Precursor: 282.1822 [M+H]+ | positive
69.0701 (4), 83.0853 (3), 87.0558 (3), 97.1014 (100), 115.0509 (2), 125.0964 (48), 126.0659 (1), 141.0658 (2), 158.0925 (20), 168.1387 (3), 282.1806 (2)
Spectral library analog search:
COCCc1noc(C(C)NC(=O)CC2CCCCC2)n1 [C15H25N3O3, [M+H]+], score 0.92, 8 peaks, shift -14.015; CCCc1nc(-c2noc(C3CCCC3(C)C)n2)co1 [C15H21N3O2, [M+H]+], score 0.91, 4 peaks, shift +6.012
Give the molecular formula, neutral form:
C14H23N3O3
Precursor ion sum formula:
C14H24N3O3+
MS2 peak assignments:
158.0925 C6H12N3O2+; 125.0964 C8H13O+; 97.1014 C7H13+
Top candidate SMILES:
C1CCCC(CC(=O)NC(C)c2nc(COC)no2)C1
MS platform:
Bruker timsTOF Pro 2
CE:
stepped 20/40/60 eV
CCS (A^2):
168.9
